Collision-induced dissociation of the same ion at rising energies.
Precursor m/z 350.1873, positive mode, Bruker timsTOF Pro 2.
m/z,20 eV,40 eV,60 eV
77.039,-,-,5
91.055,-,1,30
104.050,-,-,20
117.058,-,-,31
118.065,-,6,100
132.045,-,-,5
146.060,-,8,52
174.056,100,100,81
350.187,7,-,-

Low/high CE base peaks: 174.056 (C10H8NO2+) / 118.065 (C8H8N+).
Which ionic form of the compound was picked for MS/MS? [M+H]+
Write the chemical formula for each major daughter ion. 174.056 C10H8NO2+; 146.060 C9H8NO+; 118.065 C8H8N+; 117.058 C8H7N+; 104.050 C7H6N+; 91.055 C7H7+
Elemental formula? C21H23N3O2
Predicted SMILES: Cc1cccc(N2CCN(C(=O)c3ccc4c(c3)CCC(=O)N4)CC2)c1
